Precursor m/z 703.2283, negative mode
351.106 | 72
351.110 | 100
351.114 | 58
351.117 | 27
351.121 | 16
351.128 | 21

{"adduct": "[2M-H]-", "formula": "C13H19F3N4O2S", "instrument": "Bruker timsTOF Pro 2", "collision_energy": "40 eV", "ccs": "257.8"}
